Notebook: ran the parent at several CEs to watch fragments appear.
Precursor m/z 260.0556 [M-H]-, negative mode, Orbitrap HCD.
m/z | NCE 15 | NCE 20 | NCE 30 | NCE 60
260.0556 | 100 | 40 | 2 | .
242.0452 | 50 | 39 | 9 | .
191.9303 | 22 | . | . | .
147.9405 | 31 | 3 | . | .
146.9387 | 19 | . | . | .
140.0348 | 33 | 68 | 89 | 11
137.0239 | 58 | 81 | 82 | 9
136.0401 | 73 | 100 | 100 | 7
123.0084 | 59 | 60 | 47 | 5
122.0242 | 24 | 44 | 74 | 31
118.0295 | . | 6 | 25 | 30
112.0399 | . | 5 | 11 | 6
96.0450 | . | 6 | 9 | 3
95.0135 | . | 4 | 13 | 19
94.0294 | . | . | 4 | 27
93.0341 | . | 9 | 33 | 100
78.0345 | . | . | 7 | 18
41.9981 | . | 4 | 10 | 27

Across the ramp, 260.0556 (C13H10NO5-) is the base peak at the low end and 93.0341 (C6H5O-) at the high end.
FRAGMENTS: 242.0452 C13H8NO4-, 140.0348 C6H6NO3-, 137.0239 C7H5O3-, 136.0401 C7H6NO2-, 123.0084 C6H3O3-, 122.0242 C6H4NO2-, 118.0295 C7H4NO-, 112.0399 C5H6NO2-
FORMULA: C13H11NO5
NAME: (+)-DHMEQ
SMILES: C(=O)(NC1=CC(=O)C2OC2C1O)c1ccccc1O
